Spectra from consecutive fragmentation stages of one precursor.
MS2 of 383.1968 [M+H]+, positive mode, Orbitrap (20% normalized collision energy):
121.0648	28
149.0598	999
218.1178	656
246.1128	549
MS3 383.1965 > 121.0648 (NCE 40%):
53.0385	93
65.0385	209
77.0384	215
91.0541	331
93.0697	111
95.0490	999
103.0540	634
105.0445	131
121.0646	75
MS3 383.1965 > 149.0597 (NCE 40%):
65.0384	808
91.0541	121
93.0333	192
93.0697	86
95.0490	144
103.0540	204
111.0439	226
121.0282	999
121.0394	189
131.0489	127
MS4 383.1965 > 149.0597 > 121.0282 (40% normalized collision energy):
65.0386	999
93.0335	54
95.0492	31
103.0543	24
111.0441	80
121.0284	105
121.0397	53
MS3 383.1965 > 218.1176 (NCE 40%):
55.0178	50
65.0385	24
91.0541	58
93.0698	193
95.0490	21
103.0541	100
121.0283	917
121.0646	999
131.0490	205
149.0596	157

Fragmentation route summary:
C22H27N2O4+ -(C14H18N2O3)-> C8H9O+
C22H27N2O4+ -(C13H18N2O2)-> C9H9O2+ -(C2H4)-> C7H5O2+
C22H27N2O4+ -(C9H11NO2)-> C13H16NO2+
Elemental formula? C22H26N2O4. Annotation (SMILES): CCOc1ccccc1C(=O)N1CCCC1C(=O)NCCc1ccc(O)cc1.
